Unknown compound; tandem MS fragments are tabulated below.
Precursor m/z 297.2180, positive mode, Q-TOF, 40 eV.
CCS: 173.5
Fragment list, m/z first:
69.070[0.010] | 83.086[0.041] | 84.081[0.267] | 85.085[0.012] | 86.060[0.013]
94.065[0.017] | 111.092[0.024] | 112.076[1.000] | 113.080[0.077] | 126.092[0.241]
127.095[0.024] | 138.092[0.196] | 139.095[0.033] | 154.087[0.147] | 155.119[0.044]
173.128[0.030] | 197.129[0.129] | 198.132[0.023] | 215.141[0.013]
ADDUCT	[M+H]+
NEUTRAL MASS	296.2100
FORMULA	C16H28N2O3
RDBE	4
SMILES	CC(=O)N1CCCC(C(=O)NCCOC2CCCCC2)C1
